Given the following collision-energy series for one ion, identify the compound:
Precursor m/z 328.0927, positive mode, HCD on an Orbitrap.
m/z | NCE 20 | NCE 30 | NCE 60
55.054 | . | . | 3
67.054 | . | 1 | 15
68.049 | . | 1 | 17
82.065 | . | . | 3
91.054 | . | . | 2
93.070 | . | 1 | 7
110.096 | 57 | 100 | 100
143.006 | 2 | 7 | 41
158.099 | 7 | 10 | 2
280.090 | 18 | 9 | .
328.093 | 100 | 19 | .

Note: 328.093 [C16H20ClFNOS+] is the top peak at low CE, replaced by 110.096 [C7H12N+] once the energy is high.
Note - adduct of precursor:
[M+H]+
Fragmentation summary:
280.090 C15H16ClFNO+, 158.099 C8H16NS+, 143.006 C7H5ClF+, 110.096 C7H12N+, 68.049 C4H6N+, 67.054 C5H7+
Neutral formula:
C16H19ClFNOS
Top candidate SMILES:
CSC1CC2CCC(C1)N2C(=O)Cc1c(F)cccc1Cl
